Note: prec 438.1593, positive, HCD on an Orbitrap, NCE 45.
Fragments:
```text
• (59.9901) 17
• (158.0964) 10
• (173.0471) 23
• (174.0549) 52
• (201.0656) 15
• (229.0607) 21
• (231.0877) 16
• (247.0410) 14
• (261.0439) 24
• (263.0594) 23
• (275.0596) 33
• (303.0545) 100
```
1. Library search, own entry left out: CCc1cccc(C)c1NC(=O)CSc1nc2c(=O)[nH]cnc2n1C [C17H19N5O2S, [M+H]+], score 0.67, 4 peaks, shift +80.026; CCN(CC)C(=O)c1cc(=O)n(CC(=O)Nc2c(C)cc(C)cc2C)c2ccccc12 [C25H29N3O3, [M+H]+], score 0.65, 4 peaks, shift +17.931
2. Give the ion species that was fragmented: [M+H]+
3. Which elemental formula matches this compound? C22H23N5O3S
4. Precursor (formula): C22H24N5O3S+
5. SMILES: COc1cccc2cc(-c3nnc(SCC(=O)Nc4ccccc4C(C)C)n3N)oc12
